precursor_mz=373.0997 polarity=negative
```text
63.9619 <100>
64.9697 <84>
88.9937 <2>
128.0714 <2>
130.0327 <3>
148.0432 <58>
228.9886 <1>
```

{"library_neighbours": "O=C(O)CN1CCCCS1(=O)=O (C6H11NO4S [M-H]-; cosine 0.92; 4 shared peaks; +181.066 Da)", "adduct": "[M+Cl]-", "formula": "C16H22N2O4S", "fragments": "148.0432 C5H10NO2S-; 64.9697 HO2S-; 63.9619 O2S-", "smiles": "O=C(O)C1CCCN(S(=O)(=O)N(Cc2ccccc2)C2CC2)C1", "instrument": "Orbitrap ID-X", "collision_energy": "60% (normalized)"}
